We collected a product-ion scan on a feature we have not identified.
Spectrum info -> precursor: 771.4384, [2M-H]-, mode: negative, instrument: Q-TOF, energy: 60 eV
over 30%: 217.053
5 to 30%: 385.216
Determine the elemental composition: C20H27FN6O. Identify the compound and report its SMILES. CN1CCC(C2CCN(C(=O)NCc3nc(-c4ccc(F)cc4)n[nH]3)C2)CC1.
